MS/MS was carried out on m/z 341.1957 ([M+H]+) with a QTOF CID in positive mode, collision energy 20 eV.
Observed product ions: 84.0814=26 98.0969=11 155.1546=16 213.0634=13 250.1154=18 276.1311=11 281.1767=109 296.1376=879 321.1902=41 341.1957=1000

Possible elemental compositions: C16H30F2O3S (+0.2 ppm), C18H28O6 (-0.5 ppm), C17H23F3N4 (+2.8 ppm), C16H27F3O4 (+6.7 ppm); 36 CHNOPSFCl formulas within 10 ppm
Write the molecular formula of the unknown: C17H23F3N4
Tentative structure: CN(C)C1CCN(CCNc2ccc(C(F)(F)F)c(C#N)c2)CC1
